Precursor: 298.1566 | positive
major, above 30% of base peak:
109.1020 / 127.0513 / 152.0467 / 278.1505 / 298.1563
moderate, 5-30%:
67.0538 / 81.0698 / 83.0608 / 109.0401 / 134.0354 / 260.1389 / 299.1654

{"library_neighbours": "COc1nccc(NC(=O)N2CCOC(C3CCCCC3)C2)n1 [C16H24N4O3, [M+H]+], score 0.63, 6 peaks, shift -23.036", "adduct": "[M+H]+", "neutral_mass": "297.1489", "candidate_formulas": "C15H24NO3P (-0.2 ppm), C14H20FN3O3 (+1.5 ppm), C14H20F5N (-7.6 ppm); 22 CHNOPSFCl formulas within 10 ppm", "formula": "C14H20FN3O3", "fragments": "278.1505 C14H20N3O3+, 260.1389 C14H18N3O2+, 134.0354 C6H4N3O+, 109.1020 C8H13+, 109.0401 C5H5N2O+, 83.0608 C4H7N2+, 81.0698 C6H9+, 67.0538 C5H7+", "neutral_losses": "FH (hydrogen fluoride) to 278.1505", "groups": "carboxylic acid; amide; pyrazole", "smiles": "c1nn(C)c(C(=O)NC(C)C2CCC(F)CC2)c1C(=O)O", "instrument": "Bruker timsTOF Pro 2", "collision_energy": "stepped 20/40/60 eV", "ccs": "173.1"}
